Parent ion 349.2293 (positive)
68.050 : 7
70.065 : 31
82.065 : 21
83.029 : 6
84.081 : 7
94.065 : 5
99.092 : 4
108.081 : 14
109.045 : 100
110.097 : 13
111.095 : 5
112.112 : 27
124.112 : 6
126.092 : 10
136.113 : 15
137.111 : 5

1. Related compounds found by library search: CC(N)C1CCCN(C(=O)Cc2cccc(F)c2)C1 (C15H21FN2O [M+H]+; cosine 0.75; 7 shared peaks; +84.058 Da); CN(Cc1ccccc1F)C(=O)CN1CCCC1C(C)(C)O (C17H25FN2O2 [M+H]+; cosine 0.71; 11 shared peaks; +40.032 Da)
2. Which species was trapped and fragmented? [M+H]+
3. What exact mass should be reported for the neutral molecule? 348.2213
4. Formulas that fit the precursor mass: C20H29FN2O2 (+2.1 ppm), C15H29F5N2O (+5.8 ppm), C16H25FN8 (+9.8 ppm); 23 CHNOPSFCl formulas within 10 ppm
5. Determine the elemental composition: C20H29FN2O2
6. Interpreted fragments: 112.112 C7H14N+; 109.045 C7H6F+; 70.065 C4H8N+
7. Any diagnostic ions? 109.045 = fluorobenzyl; 84.081 = tetrahydropyridinium (piperidine type)
8. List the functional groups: lactam, tertiary amine, benzene ring, piperidine, aryl fluoride
9. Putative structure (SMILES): CC(C)N1CCCC(N2CCC(OCc3ccccc3F)CC2)C1=O
10. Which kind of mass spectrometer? Bruker timsTOF Pro 2
11. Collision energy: 60 eV
12. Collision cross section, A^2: 187.9
